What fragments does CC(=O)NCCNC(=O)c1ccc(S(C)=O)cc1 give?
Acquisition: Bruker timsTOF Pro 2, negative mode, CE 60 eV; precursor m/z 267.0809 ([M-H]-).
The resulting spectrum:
major: 148.0402 123.9994. moderate: 152.0183 118.0296 93.0345 92.0271 76.0329. minor: 180.0106 149.0508 121.0292 118.0331 92.0310.
CCS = 166.5
